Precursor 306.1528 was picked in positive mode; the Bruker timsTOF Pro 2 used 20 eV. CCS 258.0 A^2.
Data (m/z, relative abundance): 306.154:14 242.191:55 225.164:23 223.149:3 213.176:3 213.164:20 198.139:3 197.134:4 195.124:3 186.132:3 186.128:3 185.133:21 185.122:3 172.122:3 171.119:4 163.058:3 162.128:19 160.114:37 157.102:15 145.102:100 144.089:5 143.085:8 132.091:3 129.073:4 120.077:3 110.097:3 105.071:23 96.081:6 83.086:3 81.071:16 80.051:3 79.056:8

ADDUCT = [M+H]+
NEUTRAL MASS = 305.1449
PRECURSOR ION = C17H24NO2S+
FRAGMENTS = 162.128 C11H16N+; 160.114 C11H14N+; 145.102 C11H13+; 105.071 C8H9+; 81.071 C6H9+
FORMULA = C17H23NO2S
RDBE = 7
GROUPS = sulfonamide; benzene ring
SMILES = Cc1cccc(C2C(C)CN2S(=O)(=O)CC2CC23CC3)c1
